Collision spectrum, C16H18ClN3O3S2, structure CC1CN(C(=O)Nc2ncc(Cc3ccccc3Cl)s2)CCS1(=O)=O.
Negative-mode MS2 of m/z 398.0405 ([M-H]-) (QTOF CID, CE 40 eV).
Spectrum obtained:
        mz      I (%) annotation
    63.963          4       O2S-
    64.971          2      HO2S-
    97.995         29   C3H2N2S-
   148.044         39 C5H10NO2S-
   187.033         30  C10H7N2S-
   189.022          8
   196.000          2
   223.011        100 C10H8ClN2S-
   334.079          5 C16H17ClN3OS-
CCS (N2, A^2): 197.6
